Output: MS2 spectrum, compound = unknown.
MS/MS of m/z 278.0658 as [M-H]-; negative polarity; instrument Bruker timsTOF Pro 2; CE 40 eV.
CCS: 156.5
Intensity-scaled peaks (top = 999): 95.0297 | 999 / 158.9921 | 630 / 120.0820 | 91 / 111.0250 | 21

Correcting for [M-H]-, the parent compound comes out at 278.0658 + 1.0073 = 279.0731 Da.
Mass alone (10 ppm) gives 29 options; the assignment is C14H14FNO2S, error +0.5 ppm, RDBE 8.
Fragment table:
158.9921 C6H4FO2S-, loss of C8H9N
120.0820 C8H10N-, loss of C6H3FO2S
95.0297 C6H4F-, loss of C8H9NO2S
Result: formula C14H14FNO2S, SMILES Cc1cccc(C)c1NS(=O)(=O)c1ccc(F)cc1
A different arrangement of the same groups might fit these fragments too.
